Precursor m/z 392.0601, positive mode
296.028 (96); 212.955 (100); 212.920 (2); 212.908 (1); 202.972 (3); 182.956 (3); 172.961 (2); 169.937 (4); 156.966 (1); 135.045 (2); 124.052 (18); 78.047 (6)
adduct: [M+H]+
formula: C17H18BrN3O3
fragments: 296.028 C13H15BrNO2+; 212.955 C8H6BrO2+; 169.937 C6H3BrO+; 78.047 C6H6+
diagnostic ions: 135.045 = methylenedioxybenzyl or methoxybenzoyl
smiles: C1CC(Oc2ccncn2)CN(C(=O)c2cc(OC)ccc2Br)C1
instrument: Orbitrap ID-X
collision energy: merged NCE 20/30/60
